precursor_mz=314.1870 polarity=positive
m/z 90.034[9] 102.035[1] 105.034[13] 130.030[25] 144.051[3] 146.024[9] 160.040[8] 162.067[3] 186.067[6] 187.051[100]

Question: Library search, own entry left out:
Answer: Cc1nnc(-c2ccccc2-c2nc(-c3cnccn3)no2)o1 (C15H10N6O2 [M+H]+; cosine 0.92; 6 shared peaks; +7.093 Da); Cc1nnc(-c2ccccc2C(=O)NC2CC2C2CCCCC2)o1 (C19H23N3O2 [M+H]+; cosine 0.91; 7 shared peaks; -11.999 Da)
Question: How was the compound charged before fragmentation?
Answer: [M+H]+
Question: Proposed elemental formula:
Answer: C18H23N3O2
Question: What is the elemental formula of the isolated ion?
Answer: C18H24N3O2+
Question: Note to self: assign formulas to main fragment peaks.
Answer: 187.051 C10H7N2O2+, 186.067 C10H8N3O+, 130.030 C8H4NO+, 105.034 C7H5O+, 90.034 C6H4N+
Question: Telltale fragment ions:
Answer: 105.034 = benzoyl
Question: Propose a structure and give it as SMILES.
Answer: Cc1nnc(-c2ccccc2C(=O)NC2CCC(C)(C)CC2)o1
Question: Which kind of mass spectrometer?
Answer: Bruker timsTOF Pro 2
Question: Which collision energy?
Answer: 40 eV
Question: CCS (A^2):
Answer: 181.3
